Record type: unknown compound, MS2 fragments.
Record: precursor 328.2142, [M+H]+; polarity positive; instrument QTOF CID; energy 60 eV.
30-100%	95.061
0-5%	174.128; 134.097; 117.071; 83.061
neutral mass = 327.2059
precursor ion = C18H26N5O+
fragments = 117.071 C9H9+; 95.061 C5H7N2+; 83.061 C4H7N2+
formula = C18H25N5O
rdbe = 9
groups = tertiary amine; urea; benzene ring; pyrazole
smiles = CC(CNC(=O)NCc1ccnn1C)N1CCc2ccccc2C1
